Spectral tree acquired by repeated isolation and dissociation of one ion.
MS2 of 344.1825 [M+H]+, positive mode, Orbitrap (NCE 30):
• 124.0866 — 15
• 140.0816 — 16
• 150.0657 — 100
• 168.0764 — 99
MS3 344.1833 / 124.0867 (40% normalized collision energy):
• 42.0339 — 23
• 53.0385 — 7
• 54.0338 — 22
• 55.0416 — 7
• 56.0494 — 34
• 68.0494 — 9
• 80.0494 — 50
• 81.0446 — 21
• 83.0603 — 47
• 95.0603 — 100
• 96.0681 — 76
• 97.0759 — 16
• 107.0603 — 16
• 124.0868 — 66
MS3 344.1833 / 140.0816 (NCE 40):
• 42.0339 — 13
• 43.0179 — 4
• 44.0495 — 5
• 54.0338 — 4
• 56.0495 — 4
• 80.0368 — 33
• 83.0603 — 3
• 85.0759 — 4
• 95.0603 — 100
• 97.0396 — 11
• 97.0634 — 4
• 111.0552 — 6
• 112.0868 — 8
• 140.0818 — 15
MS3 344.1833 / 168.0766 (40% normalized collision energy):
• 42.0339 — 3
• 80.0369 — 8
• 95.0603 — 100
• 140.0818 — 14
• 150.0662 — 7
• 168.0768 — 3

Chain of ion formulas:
C16H22N7O2+, minus C10H12N4O2 gives C6H10N3+
C16H22N7O2+, minus C10H12N4O gives C6H10N3O+
{"formula": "C16H21N7O2", "smiles": "Cc1cc(N2CCC(NC(=O)c3cnc(N(C)C)cn3)C2=O)n(C)n1"}
